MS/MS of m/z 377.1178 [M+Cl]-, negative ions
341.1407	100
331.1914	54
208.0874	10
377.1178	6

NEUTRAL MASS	342.1481
CANDIDATE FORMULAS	C18H27FOS2 (-1.0 ppm), C21H18N4O (+1.0 ppm), C14H24F2O7 (-1.8 ppm), C12H24ClFN4O4 (+4.1 ppm); 30 CHNOPSFCl formulas within 5 ppm
FORMULA	C21H18N4O
FRAGMENTS	341.1407 C21H17N4O-, 208.0874 C13H10N3-
NEUTRAL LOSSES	ClH (hydrogen chloride) to 341.1407
SMILES	O=C(NCc1ccccc1)Nc1c(-c2ccccc2)nc2ccccn12
NAME	1-BENZYL-3-{2-PHENYLIMIDAZO[1,2-A]PYRIDIN-3-YL}UREA
INSTRUMENT	Orbitrap ID-X
COLLISION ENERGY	NCE 15
